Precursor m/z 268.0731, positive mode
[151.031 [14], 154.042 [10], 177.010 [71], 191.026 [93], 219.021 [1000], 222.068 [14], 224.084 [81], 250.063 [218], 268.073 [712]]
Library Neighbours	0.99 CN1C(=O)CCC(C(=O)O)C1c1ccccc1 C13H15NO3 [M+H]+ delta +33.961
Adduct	[M+H]+
Neutral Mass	267.0662
Formula	C13H14ClNO3
Neutral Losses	H2O (water) to 250.063
Groups	carboxylic acid, lactam, benzene ring, aryl chloride
Smiles	CN1C(=O)CCC(C(=O)O)C1c1cccc(Cl)c1
Name	2-(3-chlorophenyl)-1-methyl-6-oxopiperidine-3-carboxylic acid
Instrument	Orbitrap ID-X
Collision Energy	NCE 20
